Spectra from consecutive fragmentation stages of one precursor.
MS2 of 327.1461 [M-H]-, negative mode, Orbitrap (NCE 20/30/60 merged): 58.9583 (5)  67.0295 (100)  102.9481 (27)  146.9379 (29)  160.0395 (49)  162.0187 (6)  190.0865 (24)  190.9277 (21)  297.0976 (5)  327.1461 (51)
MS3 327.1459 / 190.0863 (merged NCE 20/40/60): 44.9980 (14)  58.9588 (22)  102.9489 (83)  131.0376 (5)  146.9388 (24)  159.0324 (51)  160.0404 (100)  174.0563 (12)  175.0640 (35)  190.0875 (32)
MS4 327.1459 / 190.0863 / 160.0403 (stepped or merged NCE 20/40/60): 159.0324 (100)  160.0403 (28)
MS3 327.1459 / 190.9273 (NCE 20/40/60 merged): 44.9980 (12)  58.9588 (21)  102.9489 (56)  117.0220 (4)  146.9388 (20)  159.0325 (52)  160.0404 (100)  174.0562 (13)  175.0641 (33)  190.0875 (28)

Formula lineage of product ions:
C17H19N4O3-, minus C6H7N3O gives C11H12NO2-, minus C2H6 gives C9H6NO2-
Q: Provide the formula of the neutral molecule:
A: C17H20N4O3
Q: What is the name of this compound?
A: N-[2-(1H-imidazol-1-yl)ethyl]-4,7-dimethoxy-1-methyl-1H-indole-2-carboxamide
Q: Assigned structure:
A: COc1ccc(OC)c2c1cc(C(=O)NCCn1ccnc1)n2C
